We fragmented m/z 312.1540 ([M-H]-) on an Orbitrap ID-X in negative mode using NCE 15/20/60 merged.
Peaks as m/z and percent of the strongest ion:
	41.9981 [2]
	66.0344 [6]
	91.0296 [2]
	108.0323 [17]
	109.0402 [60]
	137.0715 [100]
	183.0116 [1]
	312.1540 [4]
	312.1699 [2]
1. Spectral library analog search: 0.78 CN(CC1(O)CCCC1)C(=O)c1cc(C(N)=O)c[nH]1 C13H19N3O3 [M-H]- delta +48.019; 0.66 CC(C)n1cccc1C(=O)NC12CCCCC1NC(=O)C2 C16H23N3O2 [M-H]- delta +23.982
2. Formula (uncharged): C15H21F2N3O2
3. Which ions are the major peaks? 137.0715 C7H9N2O-, 109.0402 C5H5N2O-, 108.0323 C5H4N2O-, 66.0344 C4H4N-
4. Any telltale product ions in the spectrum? 41.9981 = cyanate
5. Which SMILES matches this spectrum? CCOc1cccc(NC(=O)NC2(C)CCC(F)(F)CC2)n1
